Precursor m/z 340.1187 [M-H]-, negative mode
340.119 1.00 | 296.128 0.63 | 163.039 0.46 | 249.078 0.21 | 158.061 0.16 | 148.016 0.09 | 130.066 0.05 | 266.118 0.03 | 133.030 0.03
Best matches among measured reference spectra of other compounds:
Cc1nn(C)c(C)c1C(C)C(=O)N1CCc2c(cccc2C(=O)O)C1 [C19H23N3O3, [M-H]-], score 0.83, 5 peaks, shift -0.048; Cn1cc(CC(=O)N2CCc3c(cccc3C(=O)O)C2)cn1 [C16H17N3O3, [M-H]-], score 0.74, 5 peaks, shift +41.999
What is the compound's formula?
C19H19NO5
Degree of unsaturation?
11
Write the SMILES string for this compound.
c1(OC)ccc(OC)c(C(=O)N2CCc3c(cccc3C(=O)O)C2)c1
MS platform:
Bruker timsTOF Pro 2
CE:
20 eV
Collision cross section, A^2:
207.3
